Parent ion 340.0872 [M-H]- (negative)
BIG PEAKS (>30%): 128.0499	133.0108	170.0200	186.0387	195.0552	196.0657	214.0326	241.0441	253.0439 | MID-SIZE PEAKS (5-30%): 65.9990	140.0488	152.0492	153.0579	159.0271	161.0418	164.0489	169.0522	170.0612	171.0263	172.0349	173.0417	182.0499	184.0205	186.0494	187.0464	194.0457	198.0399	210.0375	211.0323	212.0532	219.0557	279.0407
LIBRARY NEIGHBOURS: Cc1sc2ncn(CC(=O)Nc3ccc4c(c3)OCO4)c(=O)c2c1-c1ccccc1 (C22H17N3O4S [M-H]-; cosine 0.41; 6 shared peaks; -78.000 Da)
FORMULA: C16H15N5O2S
PRECURSOR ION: C16H14N5O2S-
GROUPS: amide; benzene ring; thiophene
NAME: N-(3-carbamoyl-5-methyl-4-phenylthiophen-2-yl)-1-methyl-1H-1,2,3-triazole-5-carboxamide
SMILES: Cc1sc(NC(=O)c2cnnn2C)c(C(N)=O)c1-c1ccccc1
INSTRUMENT: Bruker timsTOF Pro 2
COLLISION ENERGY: 60 eV
CCS: 181.0
